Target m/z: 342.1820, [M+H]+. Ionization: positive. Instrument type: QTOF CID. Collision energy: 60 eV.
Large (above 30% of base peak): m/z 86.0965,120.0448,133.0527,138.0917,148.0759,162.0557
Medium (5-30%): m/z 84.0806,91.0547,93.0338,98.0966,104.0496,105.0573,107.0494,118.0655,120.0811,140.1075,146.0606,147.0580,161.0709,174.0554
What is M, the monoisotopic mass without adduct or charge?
341.1739
Which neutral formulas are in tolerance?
C19H23N3O3 (+2.3 ppm), C17H28NO4P (-2.6 ppm), C11H27N5O5S (+4.2 ppm); 41 CHNOPSFCl formulas within 10 ppm
So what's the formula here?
C19H23N3O3
Assign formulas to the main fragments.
162.0557 C9H8NO2+, 148.0759 C9H10NO+, 133.0527 C8H7NO+, 120.0448 C7H6NO+, 86.0965 C5H12N+
Identify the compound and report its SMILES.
Cc1cc(CN2CC(C(=O)N3CCCCC3)Oc3ccccc32)no1
